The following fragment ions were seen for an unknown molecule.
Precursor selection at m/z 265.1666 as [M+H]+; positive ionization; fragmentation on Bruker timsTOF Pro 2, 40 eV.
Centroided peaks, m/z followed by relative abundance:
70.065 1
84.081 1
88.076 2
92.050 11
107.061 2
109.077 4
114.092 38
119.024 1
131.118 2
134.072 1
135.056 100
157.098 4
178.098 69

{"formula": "C13H20N4O2", "smiles": "Cc1cnccc1NC(=O)NCCN1CCOCC1", "name": "3-(3-methylpyridin-4-yl)-1-[2-(morpholin-4-yl)ethyl]urea"}
